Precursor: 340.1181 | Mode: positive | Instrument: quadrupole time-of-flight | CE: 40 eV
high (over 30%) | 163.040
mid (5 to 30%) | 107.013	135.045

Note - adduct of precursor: [M+H]+. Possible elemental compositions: C19H17NO5 (+0.4 ppm), C12H22F5NS2 (-1.6 ppm), C11H21N3O7S (+2.4 ppm), C17H22FNOS2 (-5.5 ppm); 71 CHNOPSFCl formulas within 10 ppm. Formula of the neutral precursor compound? C19H17NO5. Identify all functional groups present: ester, amide, benzene ring. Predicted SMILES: O=C(OCC(=O)N1CCc2ccccc21)c1ccc2c(c1)OCCO2. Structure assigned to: 2-(2,3-dihydro-1H-indol-1-yl)-2-oxoethyl 2,3-dihydro-1,4-benzodioxine-6-carboxylate.
